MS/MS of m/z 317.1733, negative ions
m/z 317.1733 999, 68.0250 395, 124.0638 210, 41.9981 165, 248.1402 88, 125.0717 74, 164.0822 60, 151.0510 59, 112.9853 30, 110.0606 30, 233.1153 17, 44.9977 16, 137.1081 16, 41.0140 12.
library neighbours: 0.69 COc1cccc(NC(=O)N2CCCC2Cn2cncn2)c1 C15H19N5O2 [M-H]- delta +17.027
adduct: [M-H]-
neutral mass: 318.1804
candidate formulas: C15H22N6O2 (+0.5 ppm), C10H25F3N6S (-2.4 ppm), C12H23FN6O3 (-3.1 ppm), C10H23ClN10 (+3.2 ppm); 13 CHNOPSFCl formulas within 5 ppm
formula: C15H22N6O2
fragments: 248.1402 C13H18N3O2-; 164.0822 C8H10N3O-; 125.0717 C6H9N2O-; 68.0250 C2H2N3-; 41.9981 CNO-
smiles: N1(C(=O)Nc2cc(C(C)C)on2)CCC(Cn2ccnn2)CC1
instrument: Orbitrap ID-X
collision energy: stepped or merged NCE 20/30/60
